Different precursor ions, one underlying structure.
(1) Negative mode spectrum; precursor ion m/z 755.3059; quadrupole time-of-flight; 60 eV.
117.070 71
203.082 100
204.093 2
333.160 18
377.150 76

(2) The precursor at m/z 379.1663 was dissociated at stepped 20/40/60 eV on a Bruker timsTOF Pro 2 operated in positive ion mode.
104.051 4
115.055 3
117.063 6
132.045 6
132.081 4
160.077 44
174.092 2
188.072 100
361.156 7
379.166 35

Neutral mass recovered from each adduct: 378.1566 from 755.3059 as [2M-H]-, 378.1590 from 379.1663 as [M+H]+.
Q: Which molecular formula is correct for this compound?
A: C22H22N2O4
Q: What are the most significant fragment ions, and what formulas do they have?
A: from the [2M-H]- precursor, 377.150 C22H21N2O4-; 333.160 C21H21N2O2-; 203.082 C11H11N2O2-; 117.070 C9H9-
Q: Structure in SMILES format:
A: O=C(O)C1CN(C(=O)c2cccc(N3CCCC3=O)c2)CC1c1ccccc1
